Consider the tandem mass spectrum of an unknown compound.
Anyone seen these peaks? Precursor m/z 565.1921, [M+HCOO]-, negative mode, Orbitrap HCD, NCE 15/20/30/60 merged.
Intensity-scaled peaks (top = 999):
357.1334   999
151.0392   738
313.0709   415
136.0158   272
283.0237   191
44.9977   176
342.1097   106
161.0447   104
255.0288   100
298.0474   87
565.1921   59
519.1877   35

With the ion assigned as [M+HCOO]-, the free molecule has mass 565.1921 - 44.9982 = 520.1939.
Formula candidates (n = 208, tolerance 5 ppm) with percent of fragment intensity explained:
C26H31F2N2O5P +0.1 ppm, 99%
C26H31F3N4S2 -0.6 ppm, 99%
C26H32O11 -1.1 ppm, 99%
Coverage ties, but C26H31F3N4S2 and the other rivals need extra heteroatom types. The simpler C26H32O11 is right (-1.1 ppm; RDBE 11).
Breaking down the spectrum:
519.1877 C26H31O11-, loss of formic acid from the adduct (CH2O2)
357.1334 C20H21O6-, loss of C7H12O7
342.1097 C19H18O6-, loss of C8H15O7
161.0447 C6H9O5-, loss of C21H24O8
151.0392 C8H7O3-, loss of C19H26O10
136.0158 C7H4O3-, loss of C20H29O10
44.9977 CHO2-, loss of C26H32O11
Annotated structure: Epipinoresinol-4'-O-|A-D-glucoside (C26H32O11), C1OC(c2ccc(O)c(OC)c2)C2COC(c3ccc(OC4OC(CO)C(O)C(O)C4O)c(OC)c3)C12
Exact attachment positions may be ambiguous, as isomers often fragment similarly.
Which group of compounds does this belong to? Lignans, neolignans and related compounds / Lignan glycosides
Source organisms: Cistanche tubulosa, Cistanche phelypaea, Balanophora japonica, Valeriana officinalis and 12 more
